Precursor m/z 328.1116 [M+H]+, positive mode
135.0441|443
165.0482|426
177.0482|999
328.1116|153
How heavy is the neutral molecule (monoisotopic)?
327.1041
Which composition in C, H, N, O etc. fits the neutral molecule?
C17H17N3O2S
Structurally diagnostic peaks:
135.0441 = methylenedioxybenzyl or methoxybenzoyl
Any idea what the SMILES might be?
COc1ccccc1C(=O)NCc1cc(-c2cccs2)nn1C
Instrument:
Orbitrap ID-X
Energy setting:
NCE 30
